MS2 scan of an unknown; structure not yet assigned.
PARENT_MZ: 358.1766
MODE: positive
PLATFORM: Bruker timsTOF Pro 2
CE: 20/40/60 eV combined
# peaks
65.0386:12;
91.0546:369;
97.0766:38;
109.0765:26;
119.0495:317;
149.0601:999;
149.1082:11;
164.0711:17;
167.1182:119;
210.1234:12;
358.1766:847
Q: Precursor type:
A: [M+H]+
Q: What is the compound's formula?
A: C19H23N3O4
Q: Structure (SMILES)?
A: Cc1c(C2OCCC2C(=O)NC(C)c2ccc3c(c2)OCO3)cnn1C
Q: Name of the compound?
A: (2S,3S)-N-[1-(1,3-dioxaindan-5-yl)ethyl]-2-(1,5-dimethyl-1H-pyrazol-4-yl)oxolane-3-carboxamide
